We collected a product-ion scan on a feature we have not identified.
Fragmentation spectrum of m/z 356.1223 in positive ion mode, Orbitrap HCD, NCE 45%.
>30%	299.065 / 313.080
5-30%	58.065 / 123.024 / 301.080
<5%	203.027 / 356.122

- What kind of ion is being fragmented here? [M+H]+
- Empirical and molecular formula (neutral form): C19H18FN3OS
- Which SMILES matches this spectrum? CCN1CCc2nc3sc(C(=O)c4ccc(F)cc4)c(N)c3cc2C1
